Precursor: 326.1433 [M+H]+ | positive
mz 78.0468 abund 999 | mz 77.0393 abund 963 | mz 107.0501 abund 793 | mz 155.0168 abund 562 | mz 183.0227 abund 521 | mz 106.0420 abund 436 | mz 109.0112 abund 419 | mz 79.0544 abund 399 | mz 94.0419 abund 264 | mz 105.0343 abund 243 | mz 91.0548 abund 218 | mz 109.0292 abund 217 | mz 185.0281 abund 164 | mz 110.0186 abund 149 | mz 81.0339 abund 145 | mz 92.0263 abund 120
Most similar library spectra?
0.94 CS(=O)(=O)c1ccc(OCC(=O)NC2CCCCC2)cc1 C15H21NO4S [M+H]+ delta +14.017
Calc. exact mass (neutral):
325.1348
Which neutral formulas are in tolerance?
C13H24FNO5S (+0.3 ppm), C16H23NO4S (+3.8 ppm), C13H25ClFN3OS (-9.4 ppm); 36 CHNOPSFCl formulas within 10 ppm
Elemental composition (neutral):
C16H23NO4S
Name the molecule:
N-cycloheptyl-2-(4-methanesulfonylphenoxy)acetamide
Give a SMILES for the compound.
CS(=O)(=O)c1ccc(OCC(=O)NC2CCCCCC2)cc1
Instrument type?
Bruker timsTOF Pro 2
Collision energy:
60 eV
